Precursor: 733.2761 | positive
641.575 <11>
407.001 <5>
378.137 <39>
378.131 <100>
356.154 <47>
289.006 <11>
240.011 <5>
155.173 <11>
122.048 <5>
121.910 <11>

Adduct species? [2M+Na]+. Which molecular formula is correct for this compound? C20H21NO5. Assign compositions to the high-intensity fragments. 378.131 C20H21NNaO5+. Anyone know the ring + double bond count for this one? 11. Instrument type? Bruker timsTOF Pro 2. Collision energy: 40 eV. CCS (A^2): 238.5.
